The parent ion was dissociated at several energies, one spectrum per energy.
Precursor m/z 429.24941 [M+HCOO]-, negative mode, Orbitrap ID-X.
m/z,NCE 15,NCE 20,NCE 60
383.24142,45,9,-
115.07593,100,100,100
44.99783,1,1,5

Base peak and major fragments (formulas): 115.07593 C6H11O2-
Proposed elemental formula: C21H36O6
What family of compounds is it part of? Fatty acid esters
SMILES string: CCCCCC(=O)OC1C=C(CO)C(O)(CO)C2(C)C(O)CCC(C)(C)C12
Substance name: Nanangenine G
